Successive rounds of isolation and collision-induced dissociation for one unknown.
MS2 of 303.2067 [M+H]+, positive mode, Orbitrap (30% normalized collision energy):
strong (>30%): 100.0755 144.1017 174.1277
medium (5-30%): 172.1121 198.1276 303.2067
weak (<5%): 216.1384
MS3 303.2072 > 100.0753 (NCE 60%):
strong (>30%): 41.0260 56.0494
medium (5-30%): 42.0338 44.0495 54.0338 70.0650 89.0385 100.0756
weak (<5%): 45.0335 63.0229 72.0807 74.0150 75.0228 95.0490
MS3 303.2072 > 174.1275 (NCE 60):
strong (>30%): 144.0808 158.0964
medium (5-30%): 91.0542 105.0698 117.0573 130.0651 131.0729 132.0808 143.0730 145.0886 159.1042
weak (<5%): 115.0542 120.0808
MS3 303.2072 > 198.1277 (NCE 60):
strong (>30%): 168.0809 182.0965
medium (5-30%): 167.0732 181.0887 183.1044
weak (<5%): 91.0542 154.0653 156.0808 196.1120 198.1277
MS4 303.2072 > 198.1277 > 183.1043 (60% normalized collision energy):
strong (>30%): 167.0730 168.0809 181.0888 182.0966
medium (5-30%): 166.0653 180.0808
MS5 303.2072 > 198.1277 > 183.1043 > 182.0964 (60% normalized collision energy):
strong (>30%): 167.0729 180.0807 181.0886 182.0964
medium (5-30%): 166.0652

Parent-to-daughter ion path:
C18H27N2O2+ -(C13H17NO)-> C5H10NO+
C18H27N2O2+ -(C6H11NO2)-> C12H16N+
C18H27N2O2+ -(C4H11NO2)-> C14H16N+ -(CH3)-> C13H13N+ -(H)-> C13H12N+
- Which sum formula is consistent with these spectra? C18H26N2O2
- Identify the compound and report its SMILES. Cc1ccc2c(c1)c(C)c(C)n2CC(O)CN1CCOCC1
